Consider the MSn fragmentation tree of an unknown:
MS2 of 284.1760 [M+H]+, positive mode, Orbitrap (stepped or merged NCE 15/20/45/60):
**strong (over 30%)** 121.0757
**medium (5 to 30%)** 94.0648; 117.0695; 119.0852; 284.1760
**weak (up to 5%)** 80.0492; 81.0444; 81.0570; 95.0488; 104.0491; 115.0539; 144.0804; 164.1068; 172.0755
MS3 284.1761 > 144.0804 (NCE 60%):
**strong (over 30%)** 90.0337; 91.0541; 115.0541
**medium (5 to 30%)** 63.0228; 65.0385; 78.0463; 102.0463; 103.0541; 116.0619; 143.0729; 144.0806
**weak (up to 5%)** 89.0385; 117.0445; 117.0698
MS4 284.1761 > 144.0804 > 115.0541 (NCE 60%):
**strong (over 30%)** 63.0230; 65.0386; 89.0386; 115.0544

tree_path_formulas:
C17H22N3O+ -(C7H12N2O)-> C10H10N+ -(CH3N)-> C9H7+
Best-fit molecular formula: C17H21N3O. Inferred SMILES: c1cc(CC)cc(CC(=O)NC2CCCc3cn[nH]c32)c1.
